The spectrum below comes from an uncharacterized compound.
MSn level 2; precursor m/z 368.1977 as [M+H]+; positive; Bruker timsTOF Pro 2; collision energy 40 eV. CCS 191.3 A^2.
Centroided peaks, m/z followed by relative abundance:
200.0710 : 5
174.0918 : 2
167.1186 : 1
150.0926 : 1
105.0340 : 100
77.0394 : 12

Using [M+H]+, the arithmetic 368.1977 - 1.0073 gives 367.1904 Da for M.
Considering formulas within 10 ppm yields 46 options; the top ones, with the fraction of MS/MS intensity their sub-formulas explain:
C14H25N9OS +0.4 ppm, 100%
C21H25N3O3 +2.3 ppm, 100%
C16H26ClN7O +4.6 ppm, 100%
C15H26N7O2P +5.1 ppm, 100%
C14H22FN9O2 +6.5 ppm, 100%
Result: C21H25N3O3 (+2.3 ppm, RDBE 11). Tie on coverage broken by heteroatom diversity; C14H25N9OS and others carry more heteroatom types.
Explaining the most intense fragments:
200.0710 C12H10NO2+, loss of C9H16N2O
105.0340 C7H5O+, loss of C14H21N3O2; benzoyl
77.0394 C6H5+, loss of C15H21N3O3; phenyl
The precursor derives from 5-[(2R)-1-benzoylpyrrolidin-2-yl]-3-{5-oxaspiro[3.5]nonan-8-yl}-1,2,4-oxadiazole (C21H25N3O3), SMILES O=C(c1ccccc1)N1CCCC1c1nc(C2CCOC3(CCC3)C2)no1.
